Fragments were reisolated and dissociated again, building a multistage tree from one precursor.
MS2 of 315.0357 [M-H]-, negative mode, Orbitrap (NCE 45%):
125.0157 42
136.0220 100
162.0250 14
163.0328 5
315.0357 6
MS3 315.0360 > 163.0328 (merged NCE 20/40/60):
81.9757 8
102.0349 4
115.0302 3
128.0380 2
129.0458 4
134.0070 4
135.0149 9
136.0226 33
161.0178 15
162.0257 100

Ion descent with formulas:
C16H12ClN2OS- -(C8H5ClO)-> C8H7N2S-
What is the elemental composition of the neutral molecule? C16H13ClN2OS. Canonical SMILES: c1cc(Cl)ccc1CC(=O)Nc1sc2c(c1C#N)CCC2.
